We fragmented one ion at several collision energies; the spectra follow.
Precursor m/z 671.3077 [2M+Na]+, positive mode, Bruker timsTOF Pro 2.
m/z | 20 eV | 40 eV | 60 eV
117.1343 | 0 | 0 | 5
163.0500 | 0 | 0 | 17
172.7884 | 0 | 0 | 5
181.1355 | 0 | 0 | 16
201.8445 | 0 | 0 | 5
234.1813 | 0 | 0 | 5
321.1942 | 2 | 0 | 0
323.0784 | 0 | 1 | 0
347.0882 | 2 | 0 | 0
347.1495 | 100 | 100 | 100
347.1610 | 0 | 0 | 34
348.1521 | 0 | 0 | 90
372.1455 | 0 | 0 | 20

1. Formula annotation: C18H20N4O2
2. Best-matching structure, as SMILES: CN1CC(NC(=O)NCc2cccc(-c3cccnc3)c2)CC1=O
3. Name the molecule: 3-[(3S)-1-methyl-5-oxopyrrolidin-3-yl]-1-{[3-(pyridin-3-yl)phenyl]methyl}urea
